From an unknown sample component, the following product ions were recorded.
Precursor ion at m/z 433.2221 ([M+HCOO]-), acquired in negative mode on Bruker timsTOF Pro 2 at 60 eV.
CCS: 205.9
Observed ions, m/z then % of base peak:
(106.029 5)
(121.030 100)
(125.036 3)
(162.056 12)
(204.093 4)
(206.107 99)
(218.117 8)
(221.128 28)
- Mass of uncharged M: 388.2223
- Precursor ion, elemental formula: C20H29N6O5-
- Formula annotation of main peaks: 221.128 C12H17N2O2-, 218.117 C13H16NO2-, 162.056 C9H8NO2-, 121.030 C7H5O2-, 106.029 C6H4NO-
- Which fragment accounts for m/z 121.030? C7H5O2-
- m/z 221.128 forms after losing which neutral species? C8H12N4O3
- Write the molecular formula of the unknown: C19H28N6O3
- RDB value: 9
- Structural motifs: amide; methoxy; tertiary amine; benzene ring; piperazine
- Structure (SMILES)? CCC(C)Oc1cc(CN2CCN(C(=O)Cn3cnnn3)CC2)ccc1OC
